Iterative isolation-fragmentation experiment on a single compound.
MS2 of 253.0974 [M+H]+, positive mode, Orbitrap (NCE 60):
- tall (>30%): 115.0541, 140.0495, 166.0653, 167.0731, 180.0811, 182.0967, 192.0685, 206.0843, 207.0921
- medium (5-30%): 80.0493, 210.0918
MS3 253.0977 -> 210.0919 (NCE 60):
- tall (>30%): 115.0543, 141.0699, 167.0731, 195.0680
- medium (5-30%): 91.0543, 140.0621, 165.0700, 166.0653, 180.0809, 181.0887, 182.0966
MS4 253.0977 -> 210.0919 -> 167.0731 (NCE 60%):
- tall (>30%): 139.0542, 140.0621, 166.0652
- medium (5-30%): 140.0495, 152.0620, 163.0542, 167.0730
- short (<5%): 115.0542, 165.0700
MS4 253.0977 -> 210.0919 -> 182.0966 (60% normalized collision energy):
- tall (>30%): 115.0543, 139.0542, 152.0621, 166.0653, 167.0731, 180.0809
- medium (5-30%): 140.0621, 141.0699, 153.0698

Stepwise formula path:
C15H13N2O2+ -(CHNO)-> C14H12NO+ -(C2H3O)-> C12H9N+
C15H13N2O2+ -(CHNO)-> C14H12NO+ -(CO)-> C13H12N+
Empirical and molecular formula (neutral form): C15H12N2O2. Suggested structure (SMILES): Cn1cccc1C=C1C(=O)NC(=O)c2ccccc21.
